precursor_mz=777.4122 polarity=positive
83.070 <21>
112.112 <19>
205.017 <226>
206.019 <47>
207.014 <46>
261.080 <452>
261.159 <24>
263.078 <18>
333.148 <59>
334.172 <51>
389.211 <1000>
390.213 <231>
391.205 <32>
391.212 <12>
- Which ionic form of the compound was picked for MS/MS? [2M+H]+
- Give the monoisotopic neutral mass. 388.2030
- State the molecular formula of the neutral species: C21H29ClN4O
- Give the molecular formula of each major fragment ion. 389.211 C21H30ClN4O+; 333.148 C17H22ClN4O+; 205.017 C10H6ClN2O+
- Resolved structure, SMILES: C1CNCC(CCNC(=O)c2cn(C(C)(C)C)nc2-c2ccccc2Cl)C1
- MS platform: Bruker timsTOF Pro 2
- Energy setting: 60 eV
- Collision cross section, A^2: 286.2
